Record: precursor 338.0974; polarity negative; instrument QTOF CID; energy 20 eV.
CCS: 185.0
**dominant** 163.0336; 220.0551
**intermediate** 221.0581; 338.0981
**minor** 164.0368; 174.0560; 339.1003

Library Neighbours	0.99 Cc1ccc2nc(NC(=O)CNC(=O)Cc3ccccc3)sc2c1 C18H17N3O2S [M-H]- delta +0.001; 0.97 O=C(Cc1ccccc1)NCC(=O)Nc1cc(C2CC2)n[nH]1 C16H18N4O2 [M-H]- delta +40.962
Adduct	[M-H]-
Neutral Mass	339.1041
Formula	C18H17N3O2S
Precursor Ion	C18H16N3O2S-
Smiles	Cc1cccc2sc(NC(=O)CNC(=O)Cc3ccccc3)nc12
